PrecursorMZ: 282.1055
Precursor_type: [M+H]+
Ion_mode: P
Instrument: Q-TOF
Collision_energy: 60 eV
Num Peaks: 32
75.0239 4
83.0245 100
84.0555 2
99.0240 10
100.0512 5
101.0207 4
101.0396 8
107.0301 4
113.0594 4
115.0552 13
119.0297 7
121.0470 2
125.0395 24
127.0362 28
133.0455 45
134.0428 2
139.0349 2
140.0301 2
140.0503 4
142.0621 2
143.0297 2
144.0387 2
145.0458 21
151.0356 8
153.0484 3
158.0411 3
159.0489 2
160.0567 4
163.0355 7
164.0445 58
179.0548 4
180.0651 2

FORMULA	C13H13F2N3O2
NAME	5-(2,5-difluorophenyl)-1-(5-methyl-1,3,4-oxadiazol-2-yl)pyrrolidin-3-ol
SMILES	N1(c2nnc(C)o2)CC(O)CC1c1cc(F)ccc1F
